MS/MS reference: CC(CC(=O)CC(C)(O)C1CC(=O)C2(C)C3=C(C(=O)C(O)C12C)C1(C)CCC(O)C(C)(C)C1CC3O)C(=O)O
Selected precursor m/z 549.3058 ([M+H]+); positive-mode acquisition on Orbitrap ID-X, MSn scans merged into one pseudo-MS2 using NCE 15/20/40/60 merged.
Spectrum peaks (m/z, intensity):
TALL [over 30%]: 513.2845, 419.2427. MEDIUM [5 to 30%]: 477.2633, 495.2739, 459.2525, 69.0331, 467.2794, 121.1008.
